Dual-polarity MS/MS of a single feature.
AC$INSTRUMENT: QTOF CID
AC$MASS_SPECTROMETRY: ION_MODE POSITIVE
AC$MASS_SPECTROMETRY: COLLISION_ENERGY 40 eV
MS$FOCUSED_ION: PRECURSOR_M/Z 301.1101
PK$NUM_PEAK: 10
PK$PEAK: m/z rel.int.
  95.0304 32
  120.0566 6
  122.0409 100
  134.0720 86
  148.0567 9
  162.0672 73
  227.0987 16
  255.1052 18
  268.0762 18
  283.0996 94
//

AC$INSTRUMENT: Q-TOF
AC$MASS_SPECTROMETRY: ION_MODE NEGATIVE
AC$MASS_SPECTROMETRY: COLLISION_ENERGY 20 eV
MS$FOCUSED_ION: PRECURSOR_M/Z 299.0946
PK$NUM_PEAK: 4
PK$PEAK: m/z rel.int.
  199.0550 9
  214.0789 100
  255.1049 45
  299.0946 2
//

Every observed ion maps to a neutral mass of 300.1028 from 301.1101 as [M+H]+, 300.1019 from 299.0946 as [M-H]-.
Composition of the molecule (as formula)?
C15H13FN4O2
Exercise: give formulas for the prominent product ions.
from the [M-H]- precursor, 255.1049 C14H12FN4-
Proposed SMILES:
Cc1nn(C)cc1-c1nn(-c2ccc(F)cc2)cc1C(=O)O
Exam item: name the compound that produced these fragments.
1-(4-fluorophenyl)-1',3'-dimethyl-1H,1'H-[3,4'-bipyrazole]-4-carboxylic acid
